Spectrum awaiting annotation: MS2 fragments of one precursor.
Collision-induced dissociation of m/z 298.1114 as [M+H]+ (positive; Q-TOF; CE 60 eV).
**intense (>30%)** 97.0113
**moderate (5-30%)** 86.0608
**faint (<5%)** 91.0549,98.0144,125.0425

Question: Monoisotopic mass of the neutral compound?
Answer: 297.1035
Question: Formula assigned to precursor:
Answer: C14H20NO4S+
Question: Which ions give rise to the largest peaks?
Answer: 125.0425 C7H9S+, 97.0113 C5H5S+, 86.0608 C4H8NO+
Question: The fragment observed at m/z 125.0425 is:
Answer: C7H9S+
Question: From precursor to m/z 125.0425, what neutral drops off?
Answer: C7H11NO4
Question: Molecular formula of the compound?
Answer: C14H19NO4S
Question: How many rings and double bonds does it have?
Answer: 6
Question: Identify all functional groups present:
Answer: carboxylic acid, amide, morpholine, thiophene
Question: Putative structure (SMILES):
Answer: CC(Cc1cccs1)C(=O)N1CCOC(CC(=O)O)C1
